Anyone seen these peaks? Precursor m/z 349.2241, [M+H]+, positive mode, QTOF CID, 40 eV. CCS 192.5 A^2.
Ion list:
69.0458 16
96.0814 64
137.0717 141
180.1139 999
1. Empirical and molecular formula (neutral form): C18H28N4O3
2. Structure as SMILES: Cc1noc(C2CCN(CC(=O)N3CCOC4CCCCC43)CC2)n1
